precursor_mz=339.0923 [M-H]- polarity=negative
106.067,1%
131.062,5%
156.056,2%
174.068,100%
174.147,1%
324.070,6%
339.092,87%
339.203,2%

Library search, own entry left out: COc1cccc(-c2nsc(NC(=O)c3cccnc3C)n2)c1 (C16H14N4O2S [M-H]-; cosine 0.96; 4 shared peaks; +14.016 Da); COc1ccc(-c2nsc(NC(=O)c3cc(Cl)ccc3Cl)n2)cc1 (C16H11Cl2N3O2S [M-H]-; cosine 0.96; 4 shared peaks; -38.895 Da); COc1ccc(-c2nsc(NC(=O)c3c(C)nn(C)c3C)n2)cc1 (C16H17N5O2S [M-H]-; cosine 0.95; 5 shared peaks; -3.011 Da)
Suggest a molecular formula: C17H16N4O2S
Write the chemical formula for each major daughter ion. 324.070 C16H12N4O2S-; 131.062 C8H7N2-
Tentative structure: COc1ccc(-c2nsc(NC(=O)c3ccc(C)nc3C)n2)cc1
Identified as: N-[3-(4-methoxyphenyl)-1,2,4-thiadiazol-5-yl]-2,6-dimethylpyridine-3-carboxamide
Instrument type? Bruker timsTOF Pro 2
Collision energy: 20/40/60 eV combined
CCS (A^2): 188.2
